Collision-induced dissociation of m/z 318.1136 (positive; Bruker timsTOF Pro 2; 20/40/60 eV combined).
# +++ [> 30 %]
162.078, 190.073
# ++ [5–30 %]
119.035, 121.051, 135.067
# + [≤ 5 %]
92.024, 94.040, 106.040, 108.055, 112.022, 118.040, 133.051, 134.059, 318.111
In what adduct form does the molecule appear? [M+H]+. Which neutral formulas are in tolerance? C10H24NO6PS (+0.4 ppm), C13H15N7OS (+1.4 ppm), C10H13F6N5 (-3.8 ppm), C12H25ClFNOS2 (+4.1 ppm); 52 CHNOPSFCl formulas within 10 ppm. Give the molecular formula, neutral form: C13H15N7OS. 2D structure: Cc1nc(CNC(=O)CN(C)c2ncnc3nc[nH]c23)cs1.
